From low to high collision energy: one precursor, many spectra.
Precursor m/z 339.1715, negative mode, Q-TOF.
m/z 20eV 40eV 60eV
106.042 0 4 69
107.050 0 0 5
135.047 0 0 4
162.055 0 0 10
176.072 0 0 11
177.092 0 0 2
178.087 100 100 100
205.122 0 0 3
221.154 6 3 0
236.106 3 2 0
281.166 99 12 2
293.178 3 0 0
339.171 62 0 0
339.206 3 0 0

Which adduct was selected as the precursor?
[M-H]-
Fragment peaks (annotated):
281.166 C18H21N2O-; 178.087 C10H12NO2-; 176.072 C10H10NO2-; 106.042 C7H6O-
Assigned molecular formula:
C20H24N2O3
Proposed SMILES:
Cc1ccc(NC(=O)COc2cc(C(=O)N(C)C)ccc2C)cc1C
